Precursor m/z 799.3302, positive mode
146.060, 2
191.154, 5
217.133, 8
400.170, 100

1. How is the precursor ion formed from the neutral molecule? [2M+H]+
2. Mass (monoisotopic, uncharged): 399.1617
3. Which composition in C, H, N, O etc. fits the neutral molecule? C21H25N3O3S
4. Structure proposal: O=C(NC1CS(=O)(=O)c2ccccc21)c1ccc(N2CCN(CC)CC2)cc1
5. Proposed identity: N-(1,1-dioxo-2,3-dihydro-1lambda6-benzothiophen-3-yl)-4-(4-ethylpiperazin-1-yl)benzamide
6. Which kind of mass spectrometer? Bruker timsTOF Pro 2
7. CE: stepped 20/40/60 eV
8. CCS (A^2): 280.9
